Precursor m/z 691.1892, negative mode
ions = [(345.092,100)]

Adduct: [2M-H]-
Neutral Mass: 346.0987
Formula: C17H18N2O4S
Instrument: Bruker timsTOF Pro 2
Collision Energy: 20 eV
Ccs: 248.8
